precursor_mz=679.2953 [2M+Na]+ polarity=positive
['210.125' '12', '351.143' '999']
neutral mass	328.1535
formula	C17H20N4O3
fragments	351.143 C17H20N4NaO3+
groups	tertiary amine, nitrile, benzene ring, morpholine
smiles	O(CCN1CC(C)OC(c2nnc(C)o2)C1)c1ccccc1C#N
instrument	Bruker timsTOF Pro 2
collision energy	stepped 20/40/60 eV
ccs	262.1
